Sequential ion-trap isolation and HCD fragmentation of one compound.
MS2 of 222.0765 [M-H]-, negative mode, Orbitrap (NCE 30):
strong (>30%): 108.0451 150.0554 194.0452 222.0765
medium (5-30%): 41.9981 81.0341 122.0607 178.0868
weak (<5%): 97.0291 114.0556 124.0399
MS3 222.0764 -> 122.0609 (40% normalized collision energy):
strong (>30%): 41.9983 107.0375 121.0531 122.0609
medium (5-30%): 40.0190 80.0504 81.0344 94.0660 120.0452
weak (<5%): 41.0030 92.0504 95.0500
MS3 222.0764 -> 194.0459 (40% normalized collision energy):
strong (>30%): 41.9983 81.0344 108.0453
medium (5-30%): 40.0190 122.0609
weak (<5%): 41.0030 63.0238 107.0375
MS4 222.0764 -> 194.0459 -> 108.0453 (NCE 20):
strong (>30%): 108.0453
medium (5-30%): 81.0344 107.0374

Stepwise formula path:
C11H12NO4- -(C4H4O3)-> C7H8NO-
C11H12NO4- -(C2H4)-> C9H8NO4- -(C3H2O3)-> C6H6NO-
{"formula": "C11H13NO4", "smiles": "Cc1occc1C(=O)NC1(C(=O)O)CCC1"}
